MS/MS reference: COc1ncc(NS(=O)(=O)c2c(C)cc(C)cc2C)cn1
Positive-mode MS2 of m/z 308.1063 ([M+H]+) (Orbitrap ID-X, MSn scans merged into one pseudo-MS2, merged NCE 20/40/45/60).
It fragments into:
#M/Z	Abund	label
42.034	0.06
55.029	0.06
56.013	0.12
67.029	0.03	C3H3N2+
68.037	0.04	C3H4N2+
69.045	0.10	C3H5N2+
83.024	0.10
97.039	0.14	C4H5N2O+
98.047	0.29
110.035	0.28	C4H4N3O+
125.058	1.00	C5H7N3O+
308.106	0.92	C14H18N3O3S+
